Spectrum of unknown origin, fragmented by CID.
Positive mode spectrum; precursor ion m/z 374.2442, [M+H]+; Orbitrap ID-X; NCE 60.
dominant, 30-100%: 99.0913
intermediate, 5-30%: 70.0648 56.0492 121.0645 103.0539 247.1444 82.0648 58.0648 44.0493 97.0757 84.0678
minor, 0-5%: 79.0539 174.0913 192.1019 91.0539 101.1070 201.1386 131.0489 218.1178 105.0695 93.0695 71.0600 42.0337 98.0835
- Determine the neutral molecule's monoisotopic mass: 373.2365
- Based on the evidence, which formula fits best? C21H31N3O3
- What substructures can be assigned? amide; alcohol; tertiary amine; benzene ring; piperazine
- Annotated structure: O=C(CN1CCN(C(=O)C(O)Cc2ccccc2)CC1)N1CCCCCC1
